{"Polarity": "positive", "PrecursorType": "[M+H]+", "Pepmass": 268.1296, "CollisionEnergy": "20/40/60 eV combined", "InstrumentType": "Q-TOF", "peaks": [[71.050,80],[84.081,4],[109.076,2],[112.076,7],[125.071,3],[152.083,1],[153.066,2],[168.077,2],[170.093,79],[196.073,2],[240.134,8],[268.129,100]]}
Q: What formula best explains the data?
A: C12H17N3O4
Q: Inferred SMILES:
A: C1CCC(C(=O)N2CCC(c3n[nH]c(=O)o3)CC2)O1
